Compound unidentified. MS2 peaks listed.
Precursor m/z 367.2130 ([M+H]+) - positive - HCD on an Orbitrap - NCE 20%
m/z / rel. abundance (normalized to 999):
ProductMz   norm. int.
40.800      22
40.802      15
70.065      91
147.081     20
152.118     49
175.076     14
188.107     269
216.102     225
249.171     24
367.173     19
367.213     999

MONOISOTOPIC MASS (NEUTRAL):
366.2056
Which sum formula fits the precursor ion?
C21H27N4O2+
What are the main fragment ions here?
216.102 C13H14NO2+, 188.107 C12H14NO+, 152.118 C8H14N3+, 70.065 C4H8N+
Fragment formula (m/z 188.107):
C12H14NO+
Neutral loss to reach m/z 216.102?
C8H13N3
Do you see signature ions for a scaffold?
70.065 = pyrrolinium (proline/pyrrolidine immonium)
Elemental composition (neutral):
C21H26N4O2
How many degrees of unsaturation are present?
11
Detected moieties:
amide, benzene ring, piperidine, pyrrolidine, imidazole
Translate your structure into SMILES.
O=C(C1CCCN1C(=O)Cc1ccccc1)N1CCC(n2ccnc2)CC1
